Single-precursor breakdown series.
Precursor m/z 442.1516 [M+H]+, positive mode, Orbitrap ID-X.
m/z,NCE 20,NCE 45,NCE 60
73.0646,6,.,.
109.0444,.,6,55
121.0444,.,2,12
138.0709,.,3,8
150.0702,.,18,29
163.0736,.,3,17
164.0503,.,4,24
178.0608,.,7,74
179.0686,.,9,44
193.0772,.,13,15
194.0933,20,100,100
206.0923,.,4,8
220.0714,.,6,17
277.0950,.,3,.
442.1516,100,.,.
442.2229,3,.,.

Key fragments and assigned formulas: 220.0714 C10H10N3O3+; 193.0772 C10H10FN2O+; 179.0686 C8H9N3O2+; 178.0608 C8H8N3O2+; 164.0503 C9H7FNO+; 163.0736 C8H9N3O+; 150.0702 C9H9FN+; 121.0444 C8H6F+
Molecular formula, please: C21H20FN5O5
Suggested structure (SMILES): COc1cc2nc(NC(=O)CN3C(=O)NC(C)(c4ccc(F)cc4)C3=O)[nH]c2cc1OC
